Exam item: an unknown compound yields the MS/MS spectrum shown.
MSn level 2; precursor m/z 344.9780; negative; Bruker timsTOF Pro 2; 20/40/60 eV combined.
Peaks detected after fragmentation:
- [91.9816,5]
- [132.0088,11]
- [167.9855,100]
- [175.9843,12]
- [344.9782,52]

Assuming [M-H]-, what neutral mass results? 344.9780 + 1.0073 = 345.9853 Da.
The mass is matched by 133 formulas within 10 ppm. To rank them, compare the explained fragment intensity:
C12H11ClN2O4S2 +1.2 ppm, 100%
C9H7Cl2F3N4O3 +1.6 ppm, 100%
C11H11N2O5PS2 +1.7 ppm, 100%
C10H4F6N2O3S +1.7 ppm, 100%
Fragment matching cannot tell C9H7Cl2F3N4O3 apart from C12H11ClN2O4S2; the correct formula is C12H11ClN2O4S2 (+1.2 ppm, RDBE 8).
Peak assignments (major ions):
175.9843 C5H6NO2S2-, loss of C7H4ClNO2
167.9855 C7H3ClNO2-, loss of C5H7NO2S2
132.0088 C7H2NO2-, loss of C5H8ClNO2S2
91.9816 CH2NO2S-, loss of C11H8ClNO2S
Fragment-to-structure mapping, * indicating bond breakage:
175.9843 *c1cc(S(=O)(=O)NC)cs1
167.9855 *C(=O)Nc1ccc(Cl)cc1O
132.0088 *C(=O)Nc1ccc(*)cc1O
91.9816 *S(=O)(=O)NC
We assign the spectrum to N-(4-chloro-2-hydroxyphenyl)-4-(methylsulfamoyl)thiophene-2-carboxamide, formula C12H11ClN2O4S2, SMILES c1c(S(=O)(=O)NC)csc1C(=O)Nc1ccc(Cl)cc1O.
